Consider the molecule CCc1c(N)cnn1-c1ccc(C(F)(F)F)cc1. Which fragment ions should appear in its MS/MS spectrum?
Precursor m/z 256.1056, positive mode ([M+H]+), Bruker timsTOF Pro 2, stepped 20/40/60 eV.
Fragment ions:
Ion m/z    Int.       Annotation
95.061     0.09       C5H7N2+
145.027    0.43       C7H4F3+
172.037    0.17
200.069    0.21
212.069    0.11
239.080    0.35       C12H10F3N2+
256.107    1.00       C12H13F3N3+
